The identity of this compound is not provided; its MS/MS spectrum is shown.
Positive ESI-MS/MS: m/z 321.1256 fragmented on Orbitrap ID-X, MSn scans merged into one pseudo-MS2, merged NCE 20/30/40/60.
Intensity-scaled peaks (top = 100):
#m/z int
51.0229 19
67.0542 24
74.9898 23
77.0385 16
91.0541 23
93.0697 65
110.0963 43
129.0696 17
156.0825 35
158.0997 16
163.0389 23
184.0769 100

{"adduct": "[M+H]+", "formula": "C16H20N2O3S", "smiles": "CSC1CC2CCC(C1)N2C(=O)Nc1ccc2c(c1)OCO2"}
